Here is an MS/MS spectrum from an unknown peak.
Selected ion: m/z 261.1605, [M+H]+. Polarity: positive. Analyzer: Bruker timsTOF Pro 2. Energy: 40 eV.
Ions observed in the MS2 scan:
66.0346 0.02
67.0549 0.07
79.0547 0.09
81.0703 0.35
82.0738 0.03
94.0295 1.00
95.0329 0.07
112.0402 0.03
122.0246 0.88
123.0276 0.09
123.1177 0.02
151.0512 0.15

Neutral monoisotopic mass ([M+H]+): 261.1605 - 1.0073 = 260.1532 Da
Accurate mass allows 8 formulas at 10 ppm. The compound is C15H20N2O2 (+2.9 ppm, 7 rings plus double bonds).
Explained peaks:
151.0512 C7H7N2O2+, loss of C8H14
122.0246 C6H4NO2+, loss of C9H17N
94.0295 C5H4NO+, loss of C10H17NO
81.0703 C6H9+, loss of C9H12N2O2
79.0547 C6H7+, loss of C9H14N2O2
67.0549 C5H7+, loss of C10H14N2O2
Which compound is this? 2-(3-methyl-octahydro-1H-indole-1-carbonyl)pyridin-3-ol, C15H20N2O2, SMILES CC1CN(C(=O)c2ncccc2O)C2CCCCC12.
